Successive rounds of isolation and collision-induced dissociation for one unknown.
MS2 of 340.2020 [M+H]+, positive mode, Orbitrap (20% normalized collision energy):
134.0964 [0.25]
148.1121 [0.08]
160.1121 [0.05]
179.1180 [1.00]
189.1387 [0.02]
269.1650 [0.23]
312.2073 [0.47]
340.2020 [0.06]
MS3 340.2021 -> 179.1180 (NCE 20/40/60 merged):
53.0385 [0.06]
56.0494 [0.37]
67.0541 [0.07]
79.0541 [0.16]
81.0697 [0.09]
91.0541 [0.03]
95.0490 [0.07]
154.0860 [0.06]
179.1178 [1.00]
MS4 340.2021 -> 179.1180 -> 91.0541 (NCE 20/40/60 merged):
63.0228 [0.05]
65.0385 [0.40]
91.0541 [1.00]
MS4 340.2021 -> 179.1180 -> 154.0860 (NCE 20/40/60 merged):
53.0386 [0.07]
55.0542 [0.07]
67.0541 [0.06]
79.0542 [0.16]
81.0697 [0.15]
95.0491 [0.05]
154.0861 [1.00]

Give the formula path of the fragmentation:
C20H26N3O2+ -(C10H11NO)-> C10H15N2O+ -(C3H8N2O)-> C7H7+
Q: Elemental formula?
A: C20H25N3O2
Q: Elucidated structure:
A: O=C1NCCCN(Cc2noc3c2CCCC3)C1Cc1ccccc1
